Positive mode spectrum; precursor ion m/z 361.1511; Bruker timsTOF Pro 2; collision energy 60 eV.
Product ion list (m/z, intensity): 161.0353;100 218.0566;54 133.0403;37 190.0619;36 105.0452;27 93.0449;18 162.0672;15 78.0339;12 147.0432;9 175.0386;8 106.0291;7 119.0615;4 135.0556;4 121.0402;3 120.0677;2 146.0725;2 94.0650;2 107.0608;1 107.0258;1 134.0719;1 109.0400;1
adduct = [M+H]+
formula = C17H20N4O5
smiles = CC(=O)OC1CCN(C(=O)c2cnc3c(c2)c(=O)n(C)c(=O)n3C)CC1
